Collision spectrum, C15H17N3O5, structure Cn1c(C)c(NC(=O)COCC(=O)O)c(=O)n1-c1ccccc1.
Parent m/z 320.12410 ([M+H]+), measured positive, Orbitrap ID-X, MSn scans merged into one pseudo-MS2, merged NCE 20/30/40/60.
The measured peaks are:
56.04933|25  83.06008|17  127.04994|17  141.06562|37  147.09144|12  202.09741|17  204.11310|15  216.11316|48  244.10798|61  274.11861|28  302.11352|15  320.12388|100
